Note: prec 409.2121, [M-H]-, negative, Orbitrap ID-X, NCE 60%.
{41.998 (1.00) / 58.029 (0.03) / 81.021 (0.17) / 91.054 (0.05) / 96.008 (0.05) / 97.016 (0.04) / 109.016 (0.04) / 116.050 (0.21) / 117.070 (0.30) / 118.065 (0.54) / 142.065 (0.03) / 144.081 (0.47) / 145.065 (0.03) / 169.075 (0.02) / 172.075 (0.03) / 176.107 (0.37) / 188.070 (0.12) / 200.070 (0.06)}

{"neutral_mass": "410.2206", "candidate_formulas": "C24H33ClF2O (+1.4 ppm), C24H30N2O4 (-2.9 ppm), C20H26N8O2 (+3.7 ppm), C20H34N4OS2 (+4.8 ppm); 40 CHNOPSFCl formulas within 5 ppm", "formula": "C24H30N2O4", "fragments": "144.081 C10H10N-, 118.065 C8H8N-, 41.998 CNO-", "diagnostic_ions": "41.998 = cyanate", "smiles": "COC(=O)C(Cc1ccccc1)NC(=O)CCNC(=O)c1ccc(C(C)(C)C)cc1"}
